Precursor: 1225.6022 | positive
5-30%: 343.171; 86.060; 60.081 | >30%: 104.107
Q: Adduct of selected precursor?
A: [M]+
Q: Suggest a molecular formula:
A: C63H85N8O17+
Q: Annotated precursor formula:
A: C63H85N8O17+
Q: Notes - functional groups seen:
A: amide, lactam, phenol, alcohol, quaternary ammonium, benzene ring, pyrrolidine
Q: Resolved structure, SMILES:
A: CCCCCOc1ccc(-c2ccc(-c3ccc(C(=O)NC4CC(O)C(OCC[N+](C)(C)C)NC(=O)C5C(O)C(C)CN5C(=O)C(C(C)O)NC(=O)C(C(O)C(O)c5ccc(O)cc5)NC(=O)C5CC(O)CN5C(=O)C(C(C)O)NC4=O)cc3)cc2)cc1
Q: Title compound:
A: Rezafungin
Q: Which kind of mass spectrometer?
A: Orbitrap ID-X
Q: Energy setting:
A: NCE 45
